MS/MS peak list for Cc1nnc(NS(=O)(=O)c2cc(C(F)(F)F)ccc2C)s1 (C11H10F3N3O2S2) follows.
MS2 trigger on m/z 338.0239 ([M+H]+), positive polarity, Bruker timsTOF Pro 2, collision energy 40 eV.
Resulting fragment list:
M/Z	norm. int. (%)
73.9933	3
109.0450	20
115.0202	28
139.0356	5
159.0425	100
187.0486	4
CCS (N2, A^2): 168.3
